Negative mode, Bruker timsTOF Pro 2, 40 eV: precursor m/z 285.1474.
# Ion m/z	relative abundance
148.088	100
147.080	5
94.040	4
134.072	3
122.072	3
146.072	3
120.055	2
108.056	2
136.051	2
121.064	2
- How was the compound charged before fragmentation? [M-H]-
- Candidate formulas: C14H18N6O (+1.6 ppm), C12H23N4O2P (-4.1 ppm), C9H18F4N6 (+6.2 ppm), C9H24FN4O3P (-8.1 ppm), C10H24ClFN4O2 (-8.8 ppm); 19 CHNOPSFCl formulas within 10 ppm
- What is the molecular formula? C14H18N6O
- What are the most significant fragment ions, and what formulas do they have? 148.088 C8H10N3-, 94.040 C4H4N3-
- Report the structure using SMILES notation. c1cnc(NCC2CCC(c3nc(C4CC4)n[nH]3)O2)cn1
- Putative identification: N-{[(2R,5S)-5-(3-cyclopropyl-1H-1,2,4-triazol-5-yl)oxolan-2-yl]methyl}pyrazin-2-amine
